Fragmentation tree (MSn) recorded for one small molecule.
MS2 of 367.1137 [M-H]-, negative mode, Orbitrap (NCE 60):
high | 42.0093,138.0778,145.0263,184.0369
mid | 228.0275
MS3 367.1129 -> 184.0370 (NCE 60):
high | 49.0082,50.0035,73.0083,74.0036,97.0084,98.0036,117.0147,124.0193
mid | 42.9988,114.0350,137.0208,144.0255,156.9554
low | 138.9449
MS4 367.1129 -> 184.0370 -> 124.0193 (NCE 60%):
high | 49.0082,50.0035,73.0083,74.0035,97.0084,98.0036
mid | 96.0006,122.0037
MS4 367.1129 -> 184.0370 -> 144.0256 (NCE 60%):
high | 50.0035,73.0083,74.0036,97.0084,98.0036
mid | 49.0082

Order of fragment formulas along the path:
C15H14F3N6O2- -(C6H9N5O2)-> C9H5F3N- -(F3H3)-> C9H2N-
C15H14F3N6O2- -(C6H9N5O2)-> C9H5F3N- -(F2H2)-> C9H3FN-
Molecular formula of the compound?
C15H15F3N6O2
Can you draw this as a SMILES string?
c1cc(C(F)(F)F)ccc1C(=O)NCC(=O)N1CCCC1c1nn[nH]n1
